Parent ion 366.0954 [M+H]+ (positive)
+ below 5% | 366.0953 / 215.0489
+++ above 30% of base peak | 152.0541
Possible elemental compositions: C13H17F6NO2S (-0.8 ppm), C16H19N3O3S2 (+3.7 ppm), C8H18ClF2N7O3S (+9.0 ppm); 118 CHNOPSFCl formulas within 10 ppm
Formula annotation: C16H19N3O3S2
Identify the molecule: N-methyl-4-{[1-(1,3-thiazol-2-yl)cyclopentyl]sulfamoyl}benzamide
Enter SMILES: CNC(=O)c1ccc(S(=O)(=O)NC2(c3nccs3)CCCC2)cc1
Instrument: Bruker timsTOF Pro 2
Energy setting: 20 eV
Collision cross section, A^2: 185.4
